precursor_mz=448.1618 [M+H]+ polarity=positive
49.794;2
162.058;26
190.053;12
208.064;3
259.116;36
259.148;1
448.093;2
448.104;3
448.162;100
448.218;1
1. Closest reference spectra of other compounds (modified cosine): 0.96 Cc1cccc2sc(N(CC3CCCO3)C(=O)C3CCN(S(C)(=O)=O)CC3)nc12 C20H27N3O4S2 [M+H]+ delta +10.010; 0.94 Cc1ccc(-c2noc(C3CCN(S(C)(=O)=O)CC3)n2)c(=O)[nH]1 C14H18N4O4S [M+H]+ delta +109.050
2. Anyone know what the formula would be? C18H24F3N5O3S
3. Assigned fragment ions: 259.116 C11H14F3N4+; 190.053 C7H12NO3S+; 162.058 C6H12NO2S+
4. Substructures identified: amide, sulfonamide, piperidine, pyrrolidine, pyrimidine, trifluoromethyl
5. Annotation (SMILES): CS(=O)(=O)N1CCC(C(=O)N2CC3CN(c4nccc(C(F)(F)F)n4)CC3C2)CC1
6. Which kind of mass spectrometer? Orbitrap ID-X
7. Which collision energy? NCE 20%
